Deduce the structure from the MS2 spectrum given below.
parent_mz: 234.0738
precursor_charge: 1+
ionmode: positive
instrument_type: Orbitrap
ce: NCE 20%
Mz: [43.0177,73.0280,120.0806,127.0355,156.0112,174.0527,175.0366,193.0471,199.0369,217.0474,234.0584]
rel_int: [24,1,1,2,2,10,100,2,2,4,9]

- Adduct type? [M+H]+
- What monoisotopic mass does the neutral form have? 233.0664
- Identify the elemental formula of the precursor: C10H11F3NO2+
- Peak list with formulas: 217.0474 C10H8F3O2+; 174.0527 C8H7F3N+; 43.0177 C2H3O+
- What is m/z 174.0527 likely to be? C8H7F3N+
- From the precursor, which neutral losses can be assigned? H3N (ammonia) to 217.0474; C2H4O2 (acetic acid) to 174.0527
- Which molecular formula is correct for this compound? C10H10F3NO2
- What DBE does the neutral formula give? 5
- Structural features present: carboxylic acid, primary amine, benzene ring, trifluoromethyl
- Tentative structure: NC(CC(=O)O)c1ccc(C(F)(F)F)cc1
